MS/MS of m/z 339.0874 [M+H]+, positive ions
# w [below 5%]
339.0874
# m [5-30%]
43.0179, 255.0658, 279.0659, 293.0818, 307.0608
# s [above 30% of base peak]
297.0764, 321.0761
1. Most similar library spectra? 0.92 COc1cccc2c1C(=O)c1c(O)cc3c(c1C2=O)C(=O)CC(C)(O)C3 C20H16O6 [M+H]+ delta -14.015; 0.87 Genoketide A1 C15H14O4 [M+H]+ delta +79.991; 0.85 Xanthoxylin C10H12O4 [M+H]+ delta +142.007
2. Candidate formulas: C12H12ClFN8O (-1.6 ppm), C15H11ClN8 (+1.8 ppm), C19H14O6 (+3.2 ppm); 52 CHNOPSFCl formulas within 5 ppm
3. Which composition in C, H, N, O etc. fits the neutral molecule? C19H14O6
4. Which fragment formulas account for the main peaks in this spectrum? 321.0761 C19H13O5+, 297.0764 C17H13O5+, 293.0818 C18H13O4+
5. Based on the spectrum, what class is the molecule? Phenylpropanoids and polyketides / Angucyclines
6. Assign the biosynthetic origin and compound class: Polyketides; Polycyclic aromatic polyketides; Angucyclines
7. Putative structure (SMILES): C1C(=O)c2c(cc(O)c3c2C(=O)c2cccc(O)c2C3=O)CC1(C)O
8. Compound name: Rabelomycin
9. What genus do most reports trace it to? Streptomyces
10. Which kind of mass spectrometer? Orbitrap ID-X
11. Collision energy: NCE 30
